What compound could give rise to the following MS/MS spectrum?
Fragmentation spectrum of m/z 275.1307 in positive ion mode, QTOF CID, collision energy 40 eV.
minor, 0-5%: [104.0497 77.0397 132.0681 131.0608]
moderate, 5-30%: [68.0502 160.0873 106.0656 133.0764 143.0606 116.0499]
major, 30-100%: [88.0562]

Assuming [M+H]+, what neutral mass results? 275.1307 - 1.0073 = 274.1234 Da.
21 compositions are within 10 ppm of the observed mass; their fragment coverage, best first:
C14H15FN4O +1.6 ppm, 100%
C7H12F2N10 +7.2 ppm, 100%
C12H20FN2O2P -4.4 ppm, 90%
Fragment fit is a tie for C14H15FN4O and C7H12F2N10. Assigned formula C14H15FN4O (+1.6 ppm, RDBE 9).
Identify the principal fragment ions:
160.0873 C9H10N3+, loss of C5H6FNO
143.0606 C9H7N2+, loss of C5H9FN2O
88.0562 C4H7FN+, loss of C10H9N3O
68.0502 C4H6N+, loss of C10H10FN3O
Structural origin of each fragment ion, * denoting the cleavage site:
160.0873 *Nc1cnn(-c2ccccc2)c1
143.0606 *c1cnn(-c2ccccc2)c1
88.0562 *C1CC(F)CN1
68.0502 *C1CNC(*)C1
Note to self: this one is O=C(Nc1cnn(-c2ccccc2)c1)C1CC(F)CN1, C14H15FN4O.
